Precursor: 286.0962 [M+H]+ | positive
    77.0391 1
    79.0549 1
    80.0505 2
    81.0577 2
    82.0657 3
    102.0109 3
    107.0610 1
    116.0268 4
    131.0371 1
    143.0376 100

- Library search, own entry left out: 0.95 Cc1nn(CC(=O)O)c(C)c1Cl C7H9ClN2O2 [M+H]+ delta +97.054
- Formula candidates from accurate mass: C13H11F4N3 (0.0 ppm), C12H16ClN3O3 (+3.2 ppm), C11H21Cl2NO3 (-3.2 ppm), C7H14ClF2N7O (-9.5 ppm), C13H11N5O3 (+9.6 ppm); 29 CHNOPSFCl formulas within 10 ppm
- Which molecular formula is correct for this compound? C12H16ClN3O3
- What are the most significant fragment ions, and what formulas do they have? 143.0376 C6H8ClN2+
- Enter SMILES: Cc1nn(CC(=O)NC2(C(=O)O)CCC2)c(C)c1Cl
- Common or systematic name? 1-[2-(4-chloro-3,5-dimethyl-1H-pyrazol-1-yl)acetamido]cyclobutane-1-carboxylic acid
- Instrument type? Bruker timsTOF Pro 2
- Which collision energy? 40 eV
- Collision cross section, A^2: 163.0
